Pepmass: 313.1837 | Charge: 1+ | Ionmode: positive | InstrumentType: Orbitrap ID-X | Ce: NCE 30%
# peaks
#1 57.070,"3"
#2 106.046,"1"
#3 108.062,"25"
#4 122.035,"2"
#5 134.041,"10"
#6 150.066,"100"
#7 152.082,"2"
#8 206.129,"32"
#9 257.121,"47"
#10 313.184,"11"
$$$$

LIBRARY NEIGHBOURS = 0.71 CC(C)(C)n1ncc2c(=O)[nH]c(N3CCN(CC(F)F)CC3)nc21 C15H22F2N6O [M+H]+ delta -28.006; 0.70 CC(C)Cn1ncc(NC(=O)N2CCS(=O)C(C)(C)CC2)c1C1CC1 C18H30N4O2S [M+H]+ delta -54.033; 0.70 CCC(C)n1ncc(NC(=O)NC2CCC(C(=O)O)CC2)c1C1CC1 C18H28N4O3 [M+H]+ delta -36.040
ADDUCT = [M+H]+
CANDIDATE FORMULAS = C15H22F2N4O (+0.8 ppm), C17H28O3S (+1.6 ppm), C10H20N10O2 (-2.1 ppm), C9H24N6O6 (+2.2 ppm); 13 CHNOPSFCl formulas within 5 ppm
FORMULA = C15H22F2N4O
FRAGMENTS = 257.121 C11H15F2N4O+, 206.129 C11H16N3O+, 150.066 C7H8N3O+, 134.041 C5H6F2NO+, 108.062 C4H8F2N+
DIAGNOSTIC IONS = 57.070 = butyl cation
SMILES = C(=O)(Nc1cnn(C(C)CC)c1C1CC1)N1CCC(F)(F)C1
